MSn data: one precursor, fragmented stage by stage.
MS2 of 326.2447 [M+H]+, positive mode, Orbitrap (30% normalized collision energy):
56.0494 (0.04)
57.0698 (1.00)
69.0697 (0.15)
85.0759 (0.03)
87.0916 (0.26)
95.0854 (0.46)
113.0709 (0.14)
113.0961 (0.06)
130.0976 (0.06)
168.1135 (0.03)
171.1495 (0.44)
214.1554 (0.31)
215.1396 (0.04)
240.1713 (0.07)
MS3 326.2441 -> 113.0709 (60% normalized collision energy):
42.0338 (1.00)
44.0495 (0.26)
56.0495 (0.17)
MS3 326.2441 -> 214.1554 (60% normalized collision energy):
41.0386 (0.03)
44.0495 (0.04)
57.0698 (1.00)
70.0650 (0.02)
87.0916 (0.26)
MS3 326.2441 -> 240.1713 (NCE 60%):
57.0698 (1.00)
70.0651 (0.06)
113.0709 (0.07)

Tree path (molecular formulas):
C17H32N3O3+ -(C12H23NO2)-> C5H9N2O+
C17H32N3O3+ -(C7H12O)-> C10H20N3O2+
C17H32N3O3+ -(C5H10O)-> C12H22N3O2+
Question: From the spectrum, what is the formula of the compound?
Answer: C17H31N3O3
Question: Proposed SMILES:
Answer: CC1(C)CC(NC(=O)N2CCN(C(=O)C(C)(C)C)CC2)CCO1
